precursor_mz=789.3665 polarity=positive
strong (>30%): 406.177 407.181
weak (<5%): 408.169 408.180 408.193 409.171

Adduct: [2M+Na]+
Neutral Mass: 383.1879
Formula: C18H29N3O4S
Fragments: 406.177 C18H29N3NaO4S+
Instrument: Bruker timsTOF Pro 2
Collision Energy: 20 eV
Ccs: 267.1
